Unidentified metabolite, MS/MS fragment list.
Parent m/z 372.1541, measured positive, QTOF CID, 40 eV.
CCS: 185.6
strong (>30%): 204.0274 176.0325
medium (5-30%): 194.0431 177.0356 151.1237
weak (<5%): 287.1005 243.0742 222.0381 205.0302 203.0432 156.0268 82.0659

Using [M+H]+, the arithmetic 372.1541 - 1.0073 gives 371.1468 Da for M.
Within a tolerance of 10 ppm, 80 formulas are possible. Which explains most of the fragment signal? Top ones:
C13H22N7O4P -0.7 ppm, 100%
C17H20F3N3O3 +3.1 ppm, 100%
C15H17N9O3 +3.7 ppm, 100%
C13H19F2N9S +4.3 ppm, 100%
No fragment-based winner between C17H20F3N3O3 and C15H17N9O3; C17H20F3N3O3 is assigned (+3.1 ppm, RDBE 8).
With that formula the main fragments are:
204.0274 C8H5F3NO2+, loss of C9H16N2O
176.0325 C7H5F3NO+, loss of C10H16N2O2
Matched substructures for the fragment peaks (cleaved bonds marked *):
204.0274 *C(=O)c1ccc(OCC(F)(F)F)cn1
176.0325 *c1ccc(OCC(F)(F)F)cn1
Solution: N-cyclopropyl-1-[5-(2,2,2-trifluoroethoxy)pyridine-2-carbonyl]piperidine-3-carboxamide (C17H20F3N3O3), SMILES O=C(NC1CC1)C1CCCN(C(=O)c2ccc(OCC(F)(F)F)cn2)C1.
Stereo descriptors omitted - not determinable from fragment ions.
